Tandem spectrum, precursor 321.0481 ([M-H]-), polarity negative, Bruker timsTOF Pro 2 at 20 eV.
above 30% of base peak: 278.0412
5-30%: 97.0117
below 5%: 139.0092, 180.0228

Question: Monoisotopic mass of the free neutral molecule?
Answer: 322.0543
Question: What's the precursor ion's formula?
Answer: C15H14ClN2O2S-
Question: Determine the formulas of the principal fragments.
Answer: 278.0412 C14H13ClNOS-; 180.0228 C9H7ClNO-; 97.0117 C5H5S-
Question: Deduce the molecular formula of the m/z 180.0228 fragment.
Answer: C9H7ClNO-
Question: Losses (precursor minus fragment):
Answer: CHNO (isocyanic acid) to 278.0412
Question: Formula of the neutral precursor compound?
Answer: C15H15ClN2O2S
Question: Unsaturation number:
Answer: 9
Question: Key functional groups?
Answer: amide, benzene ring, thiophene, aryl chloride
Question: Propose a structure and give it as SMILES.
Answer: CC(NC(=O)Cc1cccs1)(C(N)=O)c1cccc(Cl)c1
Question: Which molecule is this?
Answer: 2-(3-chlorophenyl)-2-[2-(thiophen-2-yl)acetamido]propanamide
